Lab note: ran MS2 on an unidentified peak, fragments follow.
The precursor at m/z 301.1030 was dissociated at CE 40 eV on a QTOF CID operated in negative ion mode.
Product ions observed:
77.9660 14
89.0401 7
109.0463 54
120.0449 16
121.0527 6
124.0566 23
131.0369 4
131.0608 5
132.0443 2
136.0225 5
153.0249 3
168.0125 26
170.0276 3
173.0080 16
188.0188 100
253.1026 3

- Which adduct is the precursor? [M-H]-
- Give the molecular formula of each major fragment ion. 188.0188 C7H7FNO2S-; 173.0080 C7H6FO2S-; 168.0125 C7H6NO2S-; 109.0463 C7H6F-; 77.9660 NO2S-
- Empirical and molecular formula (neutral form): C13H19FN2O3S
- Which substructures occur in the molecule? amide, sulfonamide, benzene ring, aryl fluoride
- Name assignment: 2-ethyl-2-(2-fluoro-6-methylbenzenesulfonamido)butanamide
- Give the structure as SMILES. CCC(CC)(NS(=O)(=O)c1c(C)cccc1F)C(N)=O
